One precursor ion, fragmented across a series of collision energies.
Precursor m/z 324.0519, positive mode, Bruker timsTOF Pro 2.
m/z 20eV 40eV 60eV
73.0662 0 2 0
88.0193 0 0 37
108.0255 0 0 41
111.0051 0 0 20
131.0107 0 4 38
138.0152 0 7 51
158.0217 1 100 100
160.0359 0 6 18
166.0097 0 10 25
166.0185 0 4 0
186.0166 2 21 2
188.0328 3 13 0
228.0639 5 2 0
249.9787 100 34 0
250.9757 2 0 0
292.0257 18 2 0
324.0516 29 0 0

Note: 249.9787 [C8H3F3NO3S+] is the top peak at low CE, replaced by 158.0217 [C7H3F3N+] once the energy is high.
PRECURSOR_TYPE: [M+H-H2O]+
Assign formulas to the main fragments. 292.0257 C11H9F3NO3S+; 249.9787 C8H3F3NO3S+; 188.0328 C8H5F3NO+; 186.0166 C8H3F3NO+; 166.0097 C8H2F2NO+; 160.0359 C7H5F3N+; 158.0217 C7H3F3N+; 138.0152 C7H2F2N+
Write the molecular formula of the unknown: C12H14F3NO5S
Annotation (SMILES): COC(C)CS(=O)(=O)Nc1ccc(C(=O)O)c(C(F)(F)F)c1
